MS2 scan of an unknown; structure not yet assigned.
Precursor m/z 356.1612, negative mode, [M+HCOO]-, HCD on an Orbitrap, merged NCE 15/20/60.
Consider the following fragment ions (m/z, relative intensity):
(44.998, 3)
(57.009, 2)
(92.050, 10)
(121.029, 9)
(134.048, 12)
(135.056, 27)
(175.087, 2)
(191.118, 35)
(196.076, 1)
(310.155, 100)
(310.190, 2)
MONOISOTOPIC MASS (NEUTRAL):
311.1634
What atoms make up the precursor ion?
C19H22N3O4-
Major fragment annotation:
310.155 C18H20N3O2-; 191.118 C11H15N2O-; 135.056 C7H7N2O-; 134.048 C7H6N2O-; 92.050 C6H6N-
Neutral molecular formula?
C18H21N3O2
Ring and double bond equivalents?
10
Identify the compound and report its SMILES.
CC(C)(C)N(NC(=O)Nc1ccccc1)C(=O)c1ccccc1
